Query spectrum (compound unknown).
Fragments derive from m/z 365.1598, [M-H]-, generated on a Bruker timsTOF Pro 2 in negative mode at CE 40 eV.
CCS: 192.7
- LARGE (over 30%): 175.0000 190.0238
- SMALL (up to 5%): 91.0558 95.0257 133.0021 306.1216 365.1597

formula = C18H21F3N4O
smiles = Cn1cc(NC(=O)N2CCC(Cc3ccccc3)CC2)c(C(F)(F)F)n1
